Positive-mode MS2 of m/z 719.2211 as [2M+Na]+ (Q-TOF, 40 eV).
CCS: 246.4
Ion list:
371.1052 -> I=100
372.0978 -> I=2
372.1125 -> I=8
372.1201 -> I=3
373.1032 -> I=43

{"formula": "C17H18ClFN4O", "precursor_ion": "C34H36Cl2F2N8NaO2+"}
